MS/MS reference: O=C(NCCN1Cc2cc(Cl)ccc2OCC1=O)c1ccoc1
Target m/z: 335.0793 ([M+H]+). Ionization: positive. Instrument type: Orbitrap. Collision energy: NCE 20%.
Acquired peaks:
95.0127[6%] C5H3O2+, 138.0550[8%] C7H8NO2+, 223.0636[100%] C11H12ClN2O+, 224.0475[46%] C11H11ClNO2+, 317.0692[23%] C16H14ClN2O3+, 335.0797[27%] C16H16ClN2O4+
